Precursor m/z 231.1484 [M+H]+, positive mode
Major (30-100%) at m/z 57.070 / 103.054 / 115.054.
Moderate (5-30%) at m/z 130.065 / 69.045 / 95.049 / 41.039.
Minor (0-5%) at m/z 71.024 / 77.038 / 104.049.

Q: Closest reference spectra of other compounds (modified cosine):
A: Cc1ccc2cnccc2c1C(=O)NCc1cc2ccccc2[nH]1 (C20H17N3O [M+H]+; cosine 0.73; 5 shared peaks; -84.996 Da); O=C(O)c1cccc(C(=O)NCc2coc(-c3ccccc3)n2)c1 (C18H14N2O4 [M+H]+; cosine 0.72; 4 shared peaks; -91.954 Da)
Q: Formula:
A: C14H18N2O
Q: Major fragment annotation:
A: 130.065 C9H8N+; 115.054 C9H7+; 103.054 C8H7+; 69.045 C3H5N2+; 57.070 C4H9+
Q: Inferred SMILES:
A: CC(C)(C)C(=O)N1N=CCC1c1ccccc1
Q: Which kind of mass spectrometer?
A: Orbitrap ID-X
Q: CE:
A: NCE 60
